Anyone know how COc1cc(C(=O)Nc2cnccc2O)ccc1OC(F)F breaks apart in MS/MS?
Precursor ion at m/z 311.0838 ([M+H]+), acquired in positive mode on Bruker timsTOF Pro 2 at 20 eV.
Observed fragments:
**Moderate (5-30%)** 293.0737 [C14H11F2N2O3+]; 311.0844 [C14H13F2N2O4+]
**Intense (30-100%)** 201.0365 [C9H7F2O3+]
Collision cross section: 173.4
